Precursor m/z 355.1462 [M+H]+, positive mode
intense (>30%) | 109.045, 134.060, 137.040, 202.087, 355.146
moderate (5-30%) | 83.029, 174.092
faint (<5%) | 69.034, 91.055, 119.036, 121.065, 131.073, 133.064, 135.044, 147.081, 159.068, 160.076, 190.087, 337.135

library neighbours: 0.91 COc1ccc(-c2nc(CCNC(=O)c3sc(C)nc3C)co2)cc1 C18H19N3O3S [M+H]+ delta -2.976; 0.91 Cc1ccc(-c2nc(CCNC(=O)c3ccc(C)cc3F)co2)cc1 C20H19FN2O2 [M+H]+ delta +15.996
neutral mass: 354.1380
candidate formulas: C10H20F2N8O2S (-2.5 ppm), C20H19FN2O3 (+2.7 ppm), C12H20F6N2O3 (+3.1 ppm), C15H25F2O5P (-5.2 ppm); 76 CHNOPSFCl formulas within 10 ppm
formula: C20H19FN2O3
fragments: 137.040 C8H6FO+; 134.060 C8H8NO+; 109.045 C7H6F+
rdbe: 12
smiles: COc1ccc(-c2nc(CCNC(=O)c3cccc(F)c3C)co2)cc1
instrument: Bruker timsTOF Pro 2
collision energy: 20/40/60 eV combined
ccs: 184.8
